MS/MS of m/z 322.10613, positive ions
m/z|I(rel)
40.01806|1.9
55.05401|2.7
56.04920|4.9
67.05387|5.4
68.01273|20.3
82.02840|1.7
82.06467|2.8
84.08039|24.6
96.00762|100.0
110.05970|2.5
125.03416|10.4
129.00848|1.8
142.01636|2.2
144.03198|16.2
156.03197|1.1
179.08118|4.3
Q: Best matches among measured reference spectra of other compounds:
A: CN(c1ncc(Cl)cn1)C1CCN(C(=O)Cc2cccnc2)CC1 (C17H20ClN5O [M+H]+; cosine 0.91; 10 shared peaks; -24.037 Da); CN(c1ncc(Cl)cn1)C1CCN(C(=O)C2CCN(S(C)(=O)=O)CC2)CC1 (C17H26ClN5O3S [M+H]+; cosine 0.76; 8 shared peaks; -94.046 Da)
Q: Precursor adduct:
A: [M+H]+
Q: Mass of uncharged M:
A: 321.0993
Q: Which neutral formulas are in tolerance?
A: C14H24ClNOS2 (+0.2 ppm), C14H16ClN5O2 (-1.2 ppm), C10H17FN5O4P (-4.3 ppm), C11H17ClFN5O3 (-4.8 ppm); 34 CHNOPSFCl formulas within 5 ppm
Q: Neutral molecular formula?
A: C14H16ClN5O2
Q: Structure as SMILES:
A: CN(c1ncc(Cl)cn1)C1CCN(C(=O)c2ccno2)CC1
Q: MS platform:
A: Orbitrap ID-X
Q: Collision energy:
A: NCE 60%
